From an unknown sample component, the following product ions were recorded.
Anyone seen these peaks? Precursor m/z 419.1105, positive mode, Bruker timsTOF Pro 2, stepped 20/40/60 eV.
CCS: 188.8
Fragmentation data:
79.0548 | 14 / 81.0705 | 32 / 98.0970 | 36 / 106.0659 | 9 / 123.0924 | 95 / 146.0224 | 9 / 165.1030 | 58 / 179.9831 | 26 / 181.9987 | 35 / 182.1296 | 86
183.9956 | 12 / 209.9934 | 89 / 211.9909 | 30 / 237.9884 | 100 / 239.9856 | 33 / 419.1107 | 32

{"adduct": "[M+H]+", "formula": "C17H18ClF3N4O3", "smiles": "c1c(C(F)(F)F)cc(Cl)c(=O)n1CC(=O)NC1(c2noc(C)n2)CCCCC1"}
